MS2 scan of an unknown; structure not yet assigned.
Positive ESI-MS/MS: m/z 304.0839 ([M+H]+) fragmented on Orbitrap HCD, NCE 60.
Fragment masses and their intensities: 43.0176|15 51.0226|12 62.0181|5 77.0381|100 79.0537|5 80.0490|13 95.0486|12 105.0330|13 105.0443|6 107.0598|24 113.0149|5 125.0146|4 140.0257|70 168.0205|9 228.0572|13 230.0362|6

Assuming [M+H]+, subtracting the adduct gives 304.0839 - 1.0073 = 303.0766 Da for the neutral.
The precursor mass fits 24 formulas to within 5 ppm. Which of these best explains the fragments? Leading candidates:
C14H14N3O3P -2.2 ppm, 98%
C8H11ClFN9O +2.3 ppm, 94%
C15H14ClN3O2 -2.7 ppm, 98%
C10H11F2N5O4 -4.2 ppm, 98%
The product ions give C15H14ClN3O2 and C14H14N3O3P the same support; formula: C15H14ClN3O2 (-2.7 ppm, RDBE 10).
What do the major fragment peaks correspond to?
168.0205 C8H7ClNO+, loss of C7H8N2O
140.0257 C7H7ClN+, loss of C8H8N2O2
125.0146 C7H6Cl+, loss of C8H9N3O2; chlorobenzyl
113.0149 C6H6Cl+, loss of C9H9N3O2
107.0598 C6H7N2+, loss of C9H8ClNO2
105.0443 C6H5N2+, loss of C9H10ClNO2
77.0381 C6H5+, loss of C9H10ClN3O2; phenyl
43.0176 C2H3O+, loss of C13H12ClN3O
Observed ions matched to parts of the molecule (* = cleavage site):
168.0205 *C(=O)Nc1ccc(C)cc1Cl
140.0257 *Nc1ccc(C)cc1Cl
125.0146 *c1ccc(C)cc1Cl
113.0149 *c1ccc(*)c(Cl)c1
So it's Cc1ccc(NC(=O)c2cc3c(nn2)CCOC3)c(Cl)c1, which fits C15H14ClN3O2.
